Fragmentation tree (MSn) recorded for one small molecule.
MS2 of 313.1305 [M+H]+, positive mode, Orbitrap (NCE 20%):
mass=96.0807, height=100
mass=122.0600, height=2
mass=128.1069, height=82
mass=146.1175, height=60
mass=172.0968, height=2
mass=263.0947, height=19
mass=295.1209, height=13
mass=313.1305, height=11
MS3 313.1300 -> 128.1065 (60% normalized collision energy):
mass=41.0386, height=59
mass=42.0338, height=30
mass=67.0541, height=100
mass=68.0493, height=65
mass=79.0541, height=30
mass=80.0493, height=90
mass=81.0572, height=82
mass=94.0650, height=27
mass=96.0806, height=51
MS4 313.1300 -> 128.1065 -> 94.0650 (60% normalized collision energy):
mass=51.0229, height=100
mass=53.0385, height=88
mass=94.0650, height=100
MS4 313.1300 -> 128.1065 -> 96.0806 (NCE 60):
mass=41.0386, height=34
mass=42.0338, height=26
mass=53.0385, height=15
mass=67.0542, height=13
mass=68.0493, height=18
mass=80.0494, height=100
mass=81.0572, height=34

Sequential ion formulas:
C15H22ClN2O3+ -(C8H8ClNO2)-> C7H14NO+ -(CH6O)-> C6H8N+
C15H22ClN2O3+ -(C8H8ClNO2)-> C7H14NO+ -(CH4O)-> C6H10N+
Predicted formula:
C15H21ClN2O3
Which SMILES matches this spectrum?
COCC1(O)CCN(C(=O)Nc2ccc(Cl)cc2C)CC1
